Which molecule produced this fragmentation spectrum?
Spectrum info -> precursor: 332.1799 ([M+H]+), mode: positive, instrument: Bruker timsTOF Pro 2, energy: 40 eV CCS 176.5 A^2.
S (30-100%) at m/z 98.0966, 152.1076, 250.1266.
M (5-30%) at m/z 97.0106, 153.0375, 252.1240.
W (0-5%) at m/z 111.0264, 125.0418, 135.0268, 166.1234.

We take [M+H]+, so the intact neutral weighs 332.1799 - 1.0073 = 331.1726 Da.
35 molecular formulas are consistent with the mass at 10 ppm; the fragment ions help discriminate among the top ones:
C15H26FN3O2S -1.1 ppm, 100%
C18H25N3OS +2.4 ppm, 100%
C11H22FN9S +7.0 ppm, 100%
The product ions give C18H25N3OS and C11H22FN9S the same support; formula: C18H25N3OS (+2.4 ppm, RDBE 8).
Peak-by-peak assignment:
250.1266 C14H20NOS+, loss of C4H6N2
153.0375 C8H9OS+, loss of C10H17N3
152.1076 C9H14NO+, loss of C9H12N2S
98.0966 C6H12N+, loss of C12H14N2OS
97.0106 C5H5S+, loss of C13H21N3O
These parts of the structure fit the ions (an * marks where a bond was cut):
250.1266 *CC1CCCCN1C(=O)CCCc1cccs1
153.0375 *C(=O)CCCc1cccs1
98.0966 *CC1CCCCN1*
97.0106 *Cc1cccs1
Compound: 1-{2-[(4-methyl-1H-pyrazol-1-yl)methyl]piperidin-1-yl}-4-(thiophen-2-yl)butan-1-one. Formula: C18H25N3OS. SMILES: Cc1cnn(CC2CCCCN2C(=O)CCCc2cccs2)c1.
